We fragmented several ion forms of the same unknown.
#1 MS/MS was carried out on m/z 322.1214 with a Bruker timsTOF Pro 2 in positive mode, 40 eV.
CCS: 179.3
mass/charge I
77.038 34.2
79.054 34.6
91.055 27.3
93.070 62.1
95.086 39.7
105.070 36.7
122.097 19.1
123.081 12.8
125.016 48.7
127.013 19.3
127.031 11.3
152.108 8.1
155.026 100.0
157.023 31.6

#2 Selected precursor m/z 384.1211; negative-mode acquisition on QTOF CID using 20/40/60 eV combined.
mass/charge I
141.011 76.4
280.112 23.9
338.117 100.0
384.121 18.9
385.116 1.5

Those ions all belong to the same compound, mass 339.1247 from 322.1214 as [M+H-H2O]+; 339.1229 from 384.1211 as [M+HCOO]-.
{"formula": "C17H22ClNO4", "fragments": "from the [M+H-H2O]+ precursor, 155.026 C8H8ClO+; 125.016 C7H6Cl+; 105.070 C8H9+; 95.086 C7H11+; 93.070 C7H9+", "smiles": "Cc1cc(Cl)ccc1OCC(=O)NCC1CC2CC1C(O)C2O"}
